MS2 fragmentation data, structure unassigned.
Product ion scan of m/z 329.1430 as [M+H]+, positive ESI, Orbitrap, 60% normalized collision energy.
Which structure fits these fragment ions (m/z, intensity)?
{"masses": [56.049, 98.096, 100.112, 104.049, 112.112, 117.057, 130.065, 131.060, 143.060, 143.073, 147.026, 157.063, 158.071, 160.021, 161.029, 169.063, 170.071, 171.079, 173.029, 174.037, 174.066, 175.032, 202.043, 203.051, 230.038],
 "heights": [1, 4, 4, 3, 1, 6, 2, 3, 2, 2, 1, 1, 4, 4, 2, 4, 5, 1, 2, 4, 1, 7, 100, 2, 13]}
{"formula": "C17H20N4OS", "smiles": "CC1CCN(C(=O)CSc2ccc(-c3cccnc3)nn2)CC1"}
